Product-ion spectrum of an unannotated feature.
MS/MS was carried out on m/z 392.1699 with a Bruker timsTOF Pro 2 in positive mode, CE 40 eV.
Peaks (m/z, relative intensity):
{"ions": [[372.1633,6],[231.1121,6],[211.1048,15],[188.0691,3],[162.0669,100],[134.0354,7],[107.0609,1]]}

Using [M+H]+, the arithmetic 392.1699 - 1.0073 gives 391.1626 Da for M.
formula_candidates=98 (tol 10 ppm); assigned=C19H20F3N5O; error=+1.6 ppm; rdbe=11
Identify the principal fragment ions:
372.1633 C19H20F2N5O+, loss of hydrogen fluoride (FH)
231.1121 C11H14F3N2+, loss of C8H7N3O
162.0669 C8H8N3O+, loss of C11H13F3N2
134.0354 C6H4N3O+, loss of C13H17F3N2
For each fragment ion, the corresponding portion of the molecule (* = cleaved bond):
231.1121 *N1CCN(c2ccc(C(F)(F)F)cc2)CC1
162.0669 *C(=O)Nc1cnc(C2CC2)nc1
Annotation: O=C(Nc1cnc(C2CC2)nc1)N1CCN(c2ccc(C(F)(F)F)cc2)CC1, C19H20F3N5O
